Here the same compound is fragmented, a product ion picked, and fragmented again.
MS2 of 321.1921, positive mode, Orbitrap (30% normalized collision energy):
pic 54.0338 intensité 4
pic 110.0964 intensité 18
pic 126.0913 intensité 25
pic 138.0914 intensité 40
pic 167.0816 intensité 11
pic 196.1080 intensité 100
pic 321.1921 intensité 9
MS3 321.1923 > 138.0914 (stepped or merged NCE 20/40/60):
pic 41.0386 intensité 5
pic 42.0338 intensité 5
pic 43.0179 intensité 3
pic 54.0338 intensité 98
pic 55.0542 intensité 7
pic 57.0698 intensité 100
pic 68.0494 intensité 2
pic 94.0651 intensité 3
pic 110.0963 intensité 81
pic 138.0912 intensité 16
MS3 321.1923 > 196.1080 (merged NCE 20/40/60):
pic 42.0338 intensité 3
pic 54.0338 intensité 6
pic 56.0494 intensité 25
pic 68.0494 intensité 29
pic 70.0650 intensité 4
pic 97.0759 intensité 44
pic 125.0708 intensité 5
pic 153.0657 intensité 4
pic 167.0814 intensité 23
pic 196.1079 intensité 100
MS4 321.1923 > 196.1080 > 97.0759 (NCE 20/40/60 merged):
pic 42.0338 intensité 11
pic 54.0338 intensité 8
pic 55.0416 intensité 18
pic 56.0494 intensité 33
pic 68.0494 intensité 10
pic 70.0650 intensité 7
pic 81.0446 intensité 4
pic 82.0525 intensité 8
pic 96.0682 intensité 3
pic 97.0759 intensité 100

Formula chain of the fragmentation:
C16H25N4O3+ -(C8H13N3O2)-> C8H12NO+
C16H25N4O3+ -(C7H11NO)-> C9H14N3O2+ -(C4H5NO2)-> C5H9N2+
1. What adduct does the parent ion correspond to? [M+H]+
2. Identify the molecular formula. C16H24N4O3
3. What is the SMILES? CCN1C(=O)C2CN(Cc3nc(C(C)(C)C)co3)CCN2C1=O
